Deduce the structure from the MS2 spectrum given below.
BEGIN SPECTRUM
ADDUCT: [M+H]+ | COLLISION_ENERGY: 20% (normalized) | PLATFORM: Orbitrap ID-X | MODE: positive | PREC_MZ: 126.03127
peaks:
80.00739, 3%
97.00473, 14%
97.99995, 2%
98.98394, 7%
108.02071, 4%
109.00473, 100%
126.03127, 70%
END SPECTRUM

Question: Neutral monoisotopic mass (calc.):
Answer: 125.0242
Question: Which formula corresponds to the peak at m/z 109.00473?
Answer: C2H6O3P+
Question: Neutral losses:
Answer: H3N (ammonia) to 109.00473, H2O (water) to 108.02071
Question: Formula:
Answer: C2H8NO3P
Question: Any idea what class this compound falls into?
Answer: Organic phosphonic acids
Question: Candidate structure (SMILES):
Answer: NCCP(=O)(O)O
Question: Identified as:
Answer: (2-Aminoethyl)phosphonic acid
